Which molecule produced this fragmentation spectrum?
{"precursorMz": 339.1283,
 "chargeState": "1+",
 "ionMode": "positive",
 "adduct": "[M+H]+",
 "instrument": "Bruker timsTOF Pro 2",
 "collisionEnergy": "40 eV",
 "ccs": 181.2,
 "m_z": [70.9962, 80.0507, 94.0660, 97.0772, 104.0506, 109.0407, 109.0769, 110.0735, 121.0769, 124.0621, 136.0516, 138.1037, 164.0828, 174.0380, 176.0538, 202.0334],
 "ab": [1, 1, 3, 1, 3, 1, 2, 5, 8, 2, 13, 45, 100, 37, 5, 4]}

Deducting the [M+H]+ adduct from the precursor gives 339.1283 - 1.0073 = 338.1210 Da.
Formula: C18H18N4OS, +2.6 ppm, RDBE 12 (one of 71 candidates at 10 ppm).
My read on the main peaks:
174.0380 C10H8NS+, loss of C8H11N3O
164.0828 C8H10N3O+, loss of C10H9NS
138.1037 C7H12N3+, loss of C11H7NOS
136.0516 C6H6N3O+, loss of C12H13NS
121.0769 C7H9N2+, loss of C11H10N2OS
Bond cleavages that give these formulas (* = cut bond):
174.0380 *Cc1csc(-c2ccccc2)n1
164.0828 *C(=O)Nc1c2c(nn1C)CCC2
138.1037 *Nc1c2c(nn1C)CCC2
121.0769 *c1c2c(nn1C)CCC2
Assigned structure Cn1nc2c(c1NC(=O)Cc1csc(-c3ccccc3)n1)CCC2; molecular formula C18H18N4OS.
